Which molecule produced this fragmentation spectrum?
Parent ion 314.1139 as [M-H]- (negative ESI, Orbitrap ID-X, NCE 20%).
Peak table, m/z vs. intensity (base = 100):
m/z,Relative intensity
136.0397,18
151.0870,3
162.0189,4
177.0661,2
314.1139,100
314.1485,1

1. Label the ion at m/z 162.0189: C8H4NO3-
2. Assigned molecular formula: C16H17N3O4
3. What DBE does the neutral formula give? 10
4. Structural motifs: carboxylic acid, amide, benzene ring
5. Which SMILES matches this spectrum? CCc1n[nH]c(=O)c(C(=O)Nc2ccc(C(=O)O)cc2)c1CC
6. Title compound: 4-(5,6-diethyl-3-oxo-2,3-dihydropyridazine-4-amido)benzoic acid
